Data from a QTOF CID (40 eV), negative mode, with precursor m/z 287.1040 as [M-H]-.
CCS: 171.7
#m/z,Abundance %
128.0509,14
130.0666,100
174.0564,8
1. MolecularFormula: C15H16N2O4
2. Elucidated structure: Cn1cc(C(=O)N2CCOCC2C(=O)O)c2ccccc21
